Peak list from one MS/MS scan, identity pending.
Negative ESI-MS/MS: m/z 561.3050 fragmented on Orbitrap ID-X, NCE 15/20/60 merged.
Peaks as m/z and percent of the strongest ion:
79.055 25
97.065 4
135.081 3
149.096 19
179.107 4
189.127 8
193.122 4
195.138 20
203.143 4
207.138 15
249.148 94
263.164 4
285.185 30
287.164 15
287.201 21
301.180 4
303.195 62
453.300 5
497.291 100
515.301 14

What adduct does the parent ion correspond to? [M+HCOO]-
Formula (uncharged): C30H44O7
Structure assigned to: Ganoderic acid B
Suggested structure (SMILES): CC(CC(=O)CC(C)C1CC(=O)C2(C)C3=C(C(=O)CC12C)C1(C)CCC(O)C(C)(C)C1CC3O)C(=O)O
